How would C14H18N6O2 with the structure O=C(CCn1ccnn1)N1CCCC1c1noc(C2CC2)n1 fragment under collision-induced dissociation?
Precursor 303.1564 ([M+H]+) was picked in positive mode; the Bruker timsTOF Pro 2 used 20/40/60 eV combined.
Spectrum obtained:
peakList = [
    (69.034, 26),
    (70.066, 69),
    (95.061, 25),
    (124.051, 118),
    (124.077, 38),
    (136.088, 94),
    (138.067, 37),
    (163.088, 35),
    (165.103, 34),
    (166.099, 33),
    (206.093, 41),
    (234.125, 1000),
    (275.151, 112),
    (303.158, 167)
]
CCS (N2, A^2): 164.9
